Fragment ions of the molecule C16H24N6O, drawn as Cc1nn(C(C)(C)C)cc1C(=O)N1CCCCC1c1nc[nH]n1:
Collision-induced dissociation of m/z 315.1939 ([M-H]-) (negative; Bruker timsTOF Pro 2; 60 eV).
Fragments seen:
81.032 (0.801),
81.045 (0.375),
107.048 (0.709),
118.041 (1.000),
132.056 (0.259),
134.072 (0.979),
137.108 (0.228),
151.099 (0.617)
Collision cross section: 181.9
